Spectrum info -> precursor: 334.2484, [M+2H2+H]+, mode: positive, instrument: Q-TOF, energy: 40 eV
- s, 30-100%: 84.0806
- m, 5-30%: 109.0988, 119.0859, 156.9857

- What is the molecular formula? C19H27N3O2
- Assign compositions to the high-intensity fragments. 84.0806 C5H10N+
- Enter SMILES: O=C(NCCCC(=O)N1CCc2ccccc21)NC1CCCCC1
